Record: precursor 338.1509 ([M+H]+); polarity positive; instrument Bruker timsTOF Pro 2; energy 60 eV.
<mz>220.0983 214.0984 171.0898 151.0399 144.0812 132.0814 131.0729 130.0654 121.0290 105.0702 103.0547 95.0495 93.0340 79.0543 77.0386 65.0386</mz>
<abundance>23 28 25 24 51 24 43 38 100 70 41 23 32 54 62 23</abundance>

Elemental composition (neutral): C19H19N3O3
Elucidated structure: Cc1cc(C)cc(-c2cc(NC(=O)c3occ4c3CCOC4)[nH]n2)c1
Exam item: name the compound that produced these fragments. N-[3-(3,5-dimethylphenyl)-1H-pyrazol-5-yl]-4H,6H,7H-furo[3,4-c]pyran-1-carboxamide
